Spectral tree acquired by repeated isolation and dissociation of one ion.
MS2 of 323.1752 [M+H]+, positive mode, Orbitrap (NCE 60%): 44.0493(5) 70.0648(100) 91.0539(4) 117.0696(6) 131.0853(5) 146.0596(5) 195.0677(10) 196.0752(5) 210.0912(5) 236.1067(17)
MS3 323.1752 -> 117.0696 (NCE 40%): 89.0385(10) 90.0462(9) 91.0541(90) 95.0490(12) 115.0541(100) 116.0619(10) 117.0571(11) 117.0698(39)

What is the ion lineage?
C20H23N2O2+ -(C11H14N2O2)-> C9H9+
formula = C20H22N2O2
smiles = C=CC12CN(C)C3C4COC(CC41)C1(C(=O)Nc4ccccc41)C32
name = Gelsemine
